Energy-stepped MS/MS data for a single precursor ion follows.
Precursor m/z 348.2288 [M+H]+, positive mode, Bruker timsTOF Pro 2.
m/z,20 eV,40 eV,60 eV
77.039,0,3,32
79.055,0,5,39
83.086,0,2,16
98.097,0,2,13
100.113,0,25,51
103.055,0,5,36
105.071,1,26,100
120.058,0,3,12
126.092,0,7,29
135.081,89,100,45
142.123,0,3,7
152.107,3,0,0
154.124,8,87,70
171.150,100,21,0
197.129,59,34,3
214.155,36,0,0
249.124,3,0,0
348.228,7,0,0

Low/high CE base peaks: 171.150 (C9H19N2O+) / 105.071 (C8H9+).
What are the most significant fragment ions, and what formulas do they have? 214.155 C10H20N3O2+; 197.129 C10H17N2O2+; 171.150 C9H19N2O+; 154.124 C9H16NO+; 135.081 C9H11O+; 126.092 C7H12NO+; 105.071 C8H9+; 103.055 C8H7+. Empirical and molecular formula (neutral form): C19H29N3O3. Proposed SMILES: C1CCCN(C(=O)CCNC(=O)NC(C)c2ccccc2OC)CC1. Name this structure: 1-[3-(azepan-1-yl)-3-oxopropyl]-3-[1-(2-methoxyphenyl)ethyl]urea.
